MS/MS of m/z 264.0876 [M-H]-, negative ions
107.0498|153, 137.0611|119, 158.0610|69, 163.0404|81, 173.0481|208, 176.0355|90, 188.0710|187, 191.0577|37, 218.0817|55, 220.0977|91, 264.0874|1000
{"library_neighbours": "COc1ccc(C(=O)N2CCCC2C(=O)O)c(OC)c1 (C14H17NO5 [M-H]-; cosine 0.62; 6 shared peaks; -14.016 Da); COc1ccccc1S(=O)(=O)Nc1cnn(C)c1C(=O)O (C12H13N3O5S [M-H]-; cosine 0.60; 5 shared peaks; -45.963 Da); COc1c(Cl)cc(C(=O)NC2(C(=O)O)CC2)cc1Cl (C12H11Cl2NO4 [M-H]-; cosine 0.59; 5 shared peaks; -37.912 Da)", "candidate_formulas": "C13H15NO5 (-0.6 ppm), C8H15F4NO4 (+4.4 ppm), C14H16FNOS (+4.6 ppm), C9H16F5NS (+9.5 ppm); 18 CHNOPSFCl formulas within 10 ppm", "formula": "C13H15NO5", "fragments": "220.0977 C12H14NO3-; 188.0710 C11H10NO2-; 176.0355 C9H6NO3-; 173.0481 C10H7NO2-; 163.0404 C9H7O3-; 158.0610 C10H8NO-; 137.0611 C8H9O2-; 107.0498 C7H7O-", "smiles": "COc1ccc(C(=O)NC2(C(=O)O)CC2)c(OC)c1", "instrument": "Bruker timsTOF Pro 2", "collision_energy": "20 eV", "ccs": "176.7"}
